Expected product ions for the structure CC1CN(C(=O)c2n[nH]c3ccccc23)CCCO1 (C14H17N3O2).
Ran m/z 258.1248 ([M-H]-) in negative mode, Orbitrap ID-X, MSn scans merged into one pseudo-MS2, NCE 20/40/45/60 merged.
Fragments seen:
41.014	7
90.035	2
117.046	100
130.066	2
157.077	9
200.083	2
258.125	45
